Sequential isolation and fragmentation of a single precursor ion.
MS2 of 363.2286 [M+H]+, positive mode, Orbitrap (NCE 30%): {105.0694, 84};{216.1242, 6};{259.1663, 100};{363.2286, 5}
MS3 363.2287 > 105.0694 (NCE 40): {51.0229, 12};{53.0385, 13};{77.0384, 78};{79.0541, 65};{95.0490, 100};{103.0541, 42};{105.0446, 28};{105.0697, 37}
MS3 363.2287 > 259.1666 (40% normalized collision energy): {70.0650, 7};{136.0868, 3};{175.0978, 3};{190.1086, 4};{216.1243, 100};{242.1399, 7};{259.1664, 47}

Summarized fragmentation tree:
C21H27N6+ -(C13H18N6)-> C8H9+
C21H27N6+ -(C8H8)-> C13H19N6+
{"formula": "C21H26N6", "smiles": "Cc1cc(C)n(-c2cc(N3CCN(C(C)c4ccccc4)CC3)ncn2)n1"}
